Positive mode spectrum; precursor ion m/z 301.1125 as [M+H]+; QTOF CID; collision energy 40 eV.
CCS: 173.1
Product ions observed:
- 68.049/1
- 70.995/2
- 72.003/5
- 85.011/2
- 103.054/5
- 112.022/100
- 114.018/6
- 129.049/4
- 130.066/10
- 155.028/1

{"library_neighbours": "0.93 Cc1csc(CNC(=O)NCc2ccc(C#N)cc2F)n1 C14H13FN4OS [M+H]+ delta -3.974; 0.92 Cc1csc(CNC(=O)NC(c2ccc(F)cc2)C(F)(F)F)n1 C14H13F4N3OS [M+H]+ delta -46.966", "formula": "C15H16N4OS", "rdbe": "10", "name": "1-[1-(4-cyanophenyl)ethyl]-3-[(4-methyl-1,3-thiazol-2-yl)methyl]urea", "smiles": "Cc1csc(CNC(=O)NC(C)c2ccc(C#N)cc2)n1"}
